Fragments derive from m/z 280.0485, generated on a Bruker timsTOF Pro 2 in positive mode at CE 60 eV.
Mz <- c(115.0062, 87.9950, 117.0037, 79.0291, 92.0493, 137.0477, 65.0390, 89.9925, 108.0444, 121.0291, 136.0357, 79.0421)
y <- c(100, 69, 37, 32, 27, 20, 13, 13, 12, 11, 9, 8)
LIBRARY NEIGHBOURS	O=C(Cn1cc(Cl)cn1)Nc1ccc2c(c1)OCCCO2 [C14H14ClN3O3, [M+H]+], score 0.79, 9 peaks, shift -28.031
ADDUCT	[M+H]+
CANDIDATE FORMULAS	C12H10ClN3O3 (+0.6 ppm), C11H10N3O4P (+1.2 ppm), C9H14Cl2F3NO (+2.8 ppm), C5H15ClFN5OS2 (+7.8 ppm); 44 CHNOPSFCl formulas within 10 ppm
FORMULA	C12H10ClN3O3
FRAGMENTS	115.0062 C4H4ClN2+; 108.0444 C6H6NO+; 92.0493 C6H6N+; 79.0291 C4H3N2+; 65.0390 C5H5+
GROUPS	amide, benzene ring, pyrazole, aryl chloride
SMILES	O=C(Cn1cc(Cl)cn1)Nc1ccc2c(c1)OCO2
NAME	N-(1,3-dioxaindan-5-yl)-2-(4-chloro-1H-pyrazol-1-yl)acetamide
